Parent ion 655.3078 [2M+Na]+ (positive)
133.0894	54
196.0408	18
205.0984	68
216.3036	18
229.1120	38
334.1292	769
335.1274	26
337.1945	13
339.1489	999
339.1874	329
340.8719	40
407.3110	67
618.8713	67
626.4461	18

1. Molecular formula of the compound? C18H21FN2O2
2. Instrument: Bruker timsTOF Pro 2
3. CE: 40 eV
4. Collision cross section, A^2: 265.1
